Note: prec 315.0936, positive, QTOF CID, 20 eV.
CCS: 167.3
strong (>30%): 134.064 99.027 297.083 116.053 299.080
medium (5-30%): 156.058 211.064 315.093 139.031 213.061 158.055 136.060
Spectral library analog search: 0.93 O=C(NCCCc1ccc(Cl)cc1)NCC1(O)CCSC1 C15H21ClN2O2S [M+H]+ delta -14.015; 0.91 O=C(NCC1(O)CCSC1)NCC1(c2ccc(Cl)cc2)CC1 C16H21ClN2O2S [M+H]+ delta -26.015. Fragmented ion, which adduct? [M+H]+. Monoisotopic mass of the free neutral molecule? 314.0856. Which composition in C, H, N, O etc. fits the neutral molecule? C14H19ClN2O2S. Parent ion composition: C14H20ClN2O2S+. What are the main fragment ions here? 297.083 C14H18ClN2OS+, 134.064 C5H12NOS+, 99.027 C5H7S+. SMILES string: O=C(NCCc1ccccc1Cl)NCC1(O)CCSC1.
